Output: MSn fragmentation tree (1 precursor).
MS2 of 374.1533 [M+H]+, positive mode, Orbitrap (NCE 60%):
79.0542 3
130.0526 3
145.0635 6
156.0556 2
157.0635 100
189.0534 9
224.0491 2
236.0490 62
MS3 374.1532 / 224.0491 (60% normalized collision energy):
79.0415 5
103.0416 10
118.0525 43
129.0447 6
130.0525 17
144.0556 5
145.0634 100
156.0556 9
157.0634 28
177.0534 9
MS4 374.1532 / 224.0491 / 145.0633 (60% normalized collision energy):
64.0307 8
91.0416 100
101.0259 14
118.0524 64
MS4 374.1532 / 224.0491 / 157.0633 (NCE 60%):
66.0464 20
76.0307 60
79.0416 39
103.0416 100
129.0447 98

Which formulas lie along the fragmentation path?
C19H24N3O3S+, minus C10H14O gives C9H10N3O2S+, minus CH3O2S gives C8H7N3+
C19H24N3O3S+, minus C10H14O gives C9H10N3O2S+, minus H3O2S gives C9H7N3+
Formula	C19H23N3O3S
Smiles	CS(=O)(=O)c1ccc2ncnc(N3CC4(CCOCC4)C3C3CC3)c2c1
Name	4-{1-cyclopropyl-7-oxa-2-azaspiro[3.5]nonan-2-yl}-6-methanesulfonylquinazoline
